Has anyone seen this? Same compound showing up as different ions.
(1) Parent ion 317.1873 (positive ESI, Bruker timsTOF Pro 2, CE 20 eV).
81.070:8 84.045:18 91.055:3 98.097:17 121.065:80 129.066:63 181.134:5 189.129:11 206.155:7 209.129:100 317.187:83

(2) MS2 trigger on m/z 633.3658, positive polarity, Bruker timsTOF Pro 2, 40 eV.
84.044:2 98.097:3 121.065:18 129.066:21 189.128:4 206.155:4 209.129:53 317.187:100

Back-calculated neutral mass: 316.1800 from 317.1873 as [M+H]+; 316.1793 from 633.3658 as [2M+H]+.
{"formula": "C18H24N2O3", "fragments": "from the [2M+H]+ precursor, 317.187 C18H25N2O3+, 209.129 C11H17N2O2+, 189.128 C13H17O+, 129.066 C5H9N2O2+, 121.065 C8H9O+", "smiles": "C1CCCC1(CNC(=O)C1CCC(=O)N1)c1ccccc1OC", "name": "N-{[1-(2-methoxyphenyl)cyclopentyl]methyl}-5-oxopyrrolidine-2-carboxamide"}
